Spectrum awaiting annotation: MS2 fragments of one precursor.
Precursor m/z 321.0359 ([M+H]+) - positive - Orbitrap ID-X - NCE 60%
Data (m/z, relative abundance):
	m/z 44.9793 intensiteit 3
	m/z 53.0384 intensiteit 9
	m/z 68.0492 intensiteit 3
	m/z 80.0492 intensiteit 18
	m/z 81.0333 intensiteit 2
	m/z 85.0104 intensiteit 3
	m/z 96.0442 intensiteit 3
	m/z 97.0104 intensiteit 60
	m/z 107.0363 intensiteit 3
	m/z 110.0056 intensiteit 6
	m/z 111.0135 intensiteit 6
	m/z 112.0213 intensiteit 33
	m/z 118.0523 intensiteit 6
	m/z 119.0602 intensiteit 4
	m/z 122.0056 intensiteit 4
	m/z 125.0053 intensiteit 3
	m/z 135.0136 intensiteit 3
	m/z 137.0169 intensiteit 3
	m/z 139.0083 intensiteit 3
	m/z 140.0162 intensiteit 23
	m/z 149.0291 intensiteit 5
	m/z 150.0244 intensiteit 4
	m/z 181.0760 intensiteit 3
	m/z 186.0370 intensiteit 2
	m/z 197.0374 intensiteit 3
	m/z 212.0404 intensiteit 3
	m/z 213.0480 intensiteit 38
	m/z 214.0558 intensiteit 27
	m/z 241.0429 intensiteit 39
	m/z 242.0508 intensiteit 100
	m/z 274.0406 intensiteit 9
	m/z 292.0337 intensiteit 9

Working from [M+H]+: M = 321.0359 - 1.0073 = 320.0286 Da.
Formula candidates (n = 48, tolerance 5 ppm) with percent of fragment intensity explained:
C14H12N2O3S2 -1.0 ppm, 100%
C8H11F3N2O6S -1.2 ppm, 92%
C7H18ClN4O2PS2 -3.5 ppm, 90%
C7H15ClFN4O3PS +3.5 ppm, 96%
Going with C14H12N2O3S2 here - most fragments fit it, -1.0 ppm off, RDBE 10.
Sub-formulas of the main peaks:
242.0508 C13H10N2OS+, loss of CH3O2S
241.0429 C13H9N2OS+, loss of CH4O2S
213.0480 C12H9N2S+, loss of C2H4O3S
112.0213 C5H6NS+, loss of C9H7NO3S
97.0104 C5H5S+, loss of C9H8N2O3S
Fragment-to-structure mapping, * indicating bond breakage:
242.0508 *c1ccc(Nc2nc(-c3ccoc3)cs2)cc1
241.0429 *c1ccc(Nc2nc(-c3ccoc3)cs2)cc1
Record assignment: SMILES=CS(=O)(=O)c1ccc(Nc2nc(-c3ccoc3)cs2)cc1; formula=C14H12N2O3S2
